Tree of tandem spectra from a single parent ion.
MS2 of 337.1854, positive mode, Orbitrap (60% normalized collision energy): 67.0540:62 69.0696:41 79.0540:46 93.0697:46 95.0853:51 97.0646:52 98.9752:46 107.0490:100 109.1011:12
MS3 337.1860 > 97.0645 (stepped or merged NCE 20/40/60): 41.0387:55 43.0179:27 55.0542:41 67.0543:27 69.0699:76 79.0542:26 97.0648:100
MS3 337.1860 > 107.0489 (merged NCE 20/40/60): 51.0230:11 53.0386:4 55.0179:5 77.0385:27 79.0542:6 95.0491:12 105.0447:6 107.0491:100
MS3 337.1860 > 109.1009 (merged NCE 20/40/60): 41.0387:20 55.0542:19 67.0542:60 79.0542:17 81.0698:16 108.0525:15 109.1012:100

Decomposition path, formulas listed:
C15H29O8+ -(C9H20O7)-> C6H9O+
C15H29O8+ -(C8H22O7)-> C7H7O+
C15H29O8+ -(C7H16O8)-> C8H13+
1. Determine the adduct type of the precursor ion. [M+H]+
2. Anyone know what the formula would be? C15H28O8
3. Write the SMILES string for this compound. C=CC(CO)C(CCO)CCOC1OC(CO)C(O)C(O)C1O
